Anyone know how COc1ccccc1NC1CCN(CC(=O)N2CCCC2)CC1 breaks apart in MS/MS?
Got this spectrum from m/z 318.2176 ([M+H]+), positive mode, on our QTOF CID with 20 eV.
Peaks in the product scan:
Ion m/z,INTENSITY,Ion
96.081,0.17,C6H10N+
98.097,0.03,C6H12N+
141.103,0.03,C7H13N2O+
176.108,0.03,C11H14NO+
195.150,1.00,C11H19N2O+
219.150,0.08,C13H19N2O+
318.218,0.74,C18H28N3O2+
